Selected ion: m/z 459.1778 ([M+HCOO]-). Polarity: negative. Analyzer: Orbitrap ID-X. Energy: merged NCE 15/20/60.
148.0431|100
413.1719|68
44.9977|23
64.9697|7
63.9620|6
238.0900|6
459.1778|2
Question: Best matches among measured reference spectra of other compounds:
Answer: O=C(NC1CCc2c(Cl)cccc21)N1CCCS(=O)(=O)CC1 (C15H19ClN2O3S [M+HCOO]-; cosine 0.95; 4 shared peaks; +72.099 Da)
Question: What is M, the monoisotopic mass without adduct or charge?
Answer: 414.1789
Question: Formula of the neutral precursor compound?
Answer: C20H28F2N2O3S
Question: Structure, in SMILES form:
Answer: C1CCCCN1S(=O)(=O)c1ccc(C)c(C(=O)NCC2CCC(F)(F)CC2)c1
